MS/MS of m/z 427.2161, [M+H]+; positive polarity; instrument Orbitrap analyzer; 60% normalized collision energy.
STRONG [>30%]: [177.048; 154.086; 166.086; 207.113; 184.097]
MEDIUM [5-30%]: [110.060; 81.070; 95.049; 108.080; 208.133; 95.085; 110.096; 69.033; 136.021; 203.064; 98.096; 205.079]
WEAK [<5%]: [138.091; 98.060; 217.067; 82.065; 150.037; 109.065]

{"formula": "C23H30N4O2S", "smiles": "O=C1C2CCCCC2C(=O)N1CCCCN1CCN(c2nsc3ccccc23)CC1", "name": "Perospirone"}
